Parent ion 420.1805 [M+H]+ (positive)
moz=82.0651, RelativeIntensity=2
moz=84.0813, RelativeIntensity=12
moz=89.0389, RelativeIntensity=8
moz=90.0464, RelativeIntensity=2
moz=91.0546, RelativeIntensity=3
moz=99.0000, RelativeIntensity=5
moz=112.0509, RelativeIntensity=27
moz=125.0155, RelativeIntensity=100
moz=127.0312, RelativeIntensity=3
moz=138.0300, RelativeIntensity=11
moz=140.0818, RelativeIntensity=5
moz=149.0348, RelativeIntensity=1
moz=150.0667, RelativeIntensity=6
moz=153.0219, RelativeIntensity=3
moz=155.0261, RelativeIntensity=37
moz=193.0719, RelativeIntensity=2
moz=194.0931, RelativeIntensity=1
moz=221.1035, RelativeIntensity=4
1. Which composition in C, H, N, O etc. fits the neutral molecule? C20H26ClN5O3
2. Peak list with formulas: 155.0261 C8H8ClO+, 125.0155 C7H6Cl+, 112.0509 C4H6N3O+
3. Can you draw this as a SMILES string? CCOc1cc(NC2CCN(C(=O)NCc3ccc(Cl)cc3OC)CC2)ncn1
4. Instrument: Bruker timsTOF Pro 2
5. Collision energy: 60 eV
6. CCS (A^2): 189.9
